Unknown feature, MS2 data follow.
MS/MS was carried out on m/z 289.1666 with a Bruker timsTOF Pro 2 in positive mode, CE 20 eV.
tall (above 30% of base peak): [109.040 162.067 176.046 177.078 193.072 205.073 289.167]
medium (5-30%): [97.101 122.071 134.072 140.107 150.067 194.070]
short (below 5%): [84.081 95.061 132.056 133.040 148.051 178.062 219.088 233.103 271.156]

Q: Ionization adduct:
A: [M+H]+
Q: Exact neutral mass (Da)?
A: 288.1586
Q: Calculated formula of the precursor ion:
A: C15H21N4O2+
Q: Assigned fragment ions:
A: 205.073 C9H9N4O2+, 193.072 C8H9N4O2+, 177.078 C8H9N4O+, 176.046 C8H6N3O2+, 150.067 C7H8N3O+, 140.107 C8H14NO+, 109.040 C5H5N2O+, 97.101 C7H13+
Q: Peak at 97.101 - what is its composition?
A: C7H13+
Q: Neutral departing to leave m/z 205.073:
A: C6H12
Q: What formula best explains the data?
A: C15H20N4O2
Q: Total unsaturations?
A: 8
Q: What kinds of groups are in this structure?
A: amide; pyrazole
Q: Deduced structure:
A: CC(C)C1CC1CNC(=O)c1cc(-c2ccn(C)n2)on1
Q: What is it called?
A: rac-5-(1-methyl-1H-pyrazol-3-yl)-N-{[(1R,2S)-2-(propan-2-yl)cyclopropyl]methyl}-1,2-oxazole-3-carboxamide
